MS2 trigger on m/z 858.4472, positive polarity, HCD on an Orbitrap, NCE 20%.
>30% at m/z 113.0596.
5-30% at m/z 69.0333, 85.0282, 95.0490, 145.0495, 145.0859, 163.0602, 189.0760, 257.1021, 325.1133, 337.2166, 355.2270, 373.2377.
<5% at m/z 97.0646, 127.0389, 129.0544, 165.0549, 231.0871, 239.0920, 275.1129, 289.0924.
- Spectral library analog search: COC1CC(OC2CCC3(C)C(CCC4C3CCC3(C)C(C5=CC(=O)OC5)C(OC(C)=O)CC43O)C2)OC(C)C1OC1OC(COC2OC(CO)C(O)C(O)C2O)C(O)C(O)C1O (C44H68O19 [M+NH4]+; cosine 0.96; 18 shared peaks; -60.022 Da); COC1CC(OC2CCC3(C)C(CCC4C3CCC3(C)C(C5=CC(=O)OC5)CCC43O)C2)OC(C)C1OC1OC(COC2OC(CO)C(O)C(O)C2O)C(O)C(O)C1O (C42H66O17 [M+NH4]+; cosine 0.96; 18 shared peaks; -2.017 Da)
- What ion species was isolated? [M+NH4]+
- So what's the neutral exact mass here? 840.4144
- Deduce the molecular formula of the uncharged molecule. C42H64O17
- Top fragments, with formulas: 373.2377 C23H33O4+; 325.1133 C12H21O10+; 257.1021 C12H17O6+; 189.0760 C8H13O5+; 163.0602 C6H11O5+; 145.0495 C6H9O4+; 113.0596 C6H9O2+; 95.0490 C6H7O+
- Groups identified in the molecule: lactone; alcohol; methoxy; glycoside; steroid-type tetracycle
- Top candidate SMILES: COC1CC(OC2CCC3(C)C(=CCC4C3CCC3(C)C(C5=CC(=O)OC5)CCC43O)C2)OC(C)C1OC1OC(COC2OC(CO)C(O)C(O)C2O)C(O)C(O)C1O
